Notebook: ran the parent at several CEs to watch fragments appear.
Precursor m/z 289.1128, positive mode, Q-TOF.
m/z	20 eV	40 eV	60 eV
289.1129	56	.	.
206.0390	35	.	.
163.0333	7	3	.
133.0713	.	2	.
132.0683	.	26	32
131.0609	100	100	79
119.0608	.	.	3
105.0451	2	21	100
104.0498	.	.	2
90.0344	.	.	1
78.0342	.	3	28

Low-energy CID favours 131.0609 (C8H7N2+), whereas high-energy CID favours 105.0451 (C6H5N2+).
adduct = [M+H]+
fragments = 132.0683 C8H8N2+, 131.0609 C8H7N2+, 105.0451 C6H5N2+
formula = C14H16N4OS
smiles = n1nc(C(C)(C)C)oc1SCc1cn2ccccc2n1
